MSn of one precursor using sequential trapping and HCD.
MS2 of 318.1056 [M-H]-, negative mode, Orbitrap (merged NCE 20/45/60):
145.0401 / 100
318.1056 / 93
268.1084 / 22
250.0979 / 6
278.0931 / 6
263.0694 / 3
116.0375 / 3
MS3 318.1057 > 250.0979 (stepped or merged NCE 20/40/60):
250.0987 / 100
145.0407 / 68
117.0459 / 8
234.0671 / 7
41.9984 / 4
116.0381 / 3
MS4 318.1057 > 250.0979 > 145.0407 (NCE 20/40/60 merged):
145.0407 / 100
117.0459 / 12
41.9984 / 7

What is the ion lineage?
C16H14F2N3O2- -(CH2F2O)-> C15H12N3O- -(C7H7N)-> C8H5N2O-
- Which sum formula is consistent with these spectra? C16H15F2N3O2
- Compound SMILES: O=C(c1cc2ccncc2c(=O)[nH]1)N1CCC2(CC1)CC2(F)F
